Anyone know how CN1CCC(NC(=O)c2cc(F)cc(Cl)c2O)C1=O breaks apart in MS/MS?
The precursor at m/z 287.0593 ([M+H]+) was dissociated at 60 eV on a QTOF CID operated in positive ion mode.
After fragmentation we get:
mz = np.array([81.014,90.974,98.060,116.990,144.985,172.981])
intensity = np.array([0.081,0.149,0.051,1.000,0.044,0.233])
